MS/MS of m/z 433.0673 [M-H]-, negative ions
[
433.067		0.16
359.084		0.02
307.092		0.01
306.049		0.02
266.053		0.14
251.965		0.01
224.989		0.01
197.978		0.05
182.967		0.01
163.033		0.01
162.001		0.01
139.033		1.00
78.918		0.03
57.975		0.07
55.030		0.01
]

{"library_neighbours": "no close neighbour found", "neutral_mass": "434.0750", "candidate_formulas": "C15H24Cl2O10 (-0.2 ppm), C18H19ClN6OS2 (-1.0 ppm), C15H14N8O6S (-2.6 ppm), C15H19N2O11P (+4.4 ppm); 168 CHNOPSFCl formulas within 5 ppm", "formula": "C18H19ClN6OS2", "smiles": "Cc1cc(C)nc(SCc2nnc(SCC(=O)Nc3cccc(Cl)c3)n2C)n1", "instrument": "Orbitrap ID-X", "collision_energy": "NCE 20/30/60 merged"}
